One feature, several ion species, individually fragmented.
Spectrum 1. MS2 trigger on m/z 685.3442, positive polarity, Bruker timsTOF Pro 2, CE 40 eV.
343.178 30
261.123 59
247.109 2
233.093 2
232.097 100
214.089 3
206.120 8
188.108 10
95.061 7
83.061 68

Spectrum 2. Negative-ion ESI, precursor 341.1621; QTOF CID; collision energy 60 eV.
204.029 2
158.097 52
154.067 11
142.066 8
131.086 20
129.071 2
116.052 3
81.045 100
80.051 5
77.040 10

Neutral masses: 342.1685 from 685.3442 as [2M+H]+; 342.1694 from 341.1621 as [M-H]-.
1. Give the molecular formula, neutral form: C18H22N4O3
2. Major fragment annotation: from the [2M+H]+ precursor, 343.178 C18H23N4O3+; 261.123 C14H17N2O3+; 232.097 C13H14NO3+; 188.108 C12H14NO+; 83.061 C4H7N2+
3. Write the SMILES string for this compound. Cn1cc(CNC(=O)N2CCC(c3ccccc3C(=O)O)CC2)cn1
4. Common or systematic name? 2-(1-{[(1-methyl-1H-pyrazol-4-yl)methyl]carbamoyl}piperidin-4-yl)benzoic acid
